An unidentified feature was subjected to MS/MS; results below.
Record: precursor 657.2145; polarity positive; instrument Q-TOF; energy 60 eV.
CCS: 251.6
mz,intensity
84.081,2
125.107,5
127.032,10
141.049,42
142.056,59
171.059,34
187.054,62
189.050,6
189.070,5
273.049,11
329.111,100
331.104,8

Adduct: [2M+H]+
Formula: C13H20N4O2S2
Smiles: CC(C)Cn1cnc(S(=O)(=O)Nc2nc(C(C)C)cs2)c1
